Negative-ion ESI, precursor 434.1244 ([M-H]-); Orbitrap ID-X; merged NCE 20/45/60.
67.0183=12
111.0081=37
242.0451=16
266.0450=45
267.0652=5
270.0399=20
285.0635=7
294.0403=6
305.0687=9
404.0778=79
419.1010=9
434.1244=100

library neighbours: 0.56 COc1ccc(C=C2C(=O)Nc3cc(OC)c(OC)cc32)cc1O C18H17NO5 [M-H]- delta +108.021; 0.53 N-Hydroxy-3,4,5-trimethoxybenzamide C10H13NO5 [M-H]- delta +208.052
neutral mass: 435.1318
formula: C24H21NO7
smiles: COc1cc(-c2c(NC(=O)c3ccco3)oc3c(C)cccc3c2=O)cc(OC)c1OC
